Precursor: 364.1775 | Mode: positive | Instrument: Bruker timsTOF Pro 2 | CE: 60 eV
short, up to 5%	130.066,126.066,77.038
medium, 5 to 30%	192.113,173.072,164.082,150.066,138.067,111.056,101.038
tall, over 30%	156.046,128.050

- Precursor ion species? [M+H]+
- Anyone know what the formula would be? C20H21N5O2
- Structure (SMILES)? Cn1ccnc(N2CCCC(NC(=O)c3cccc4cnccc34)C2)c1=O
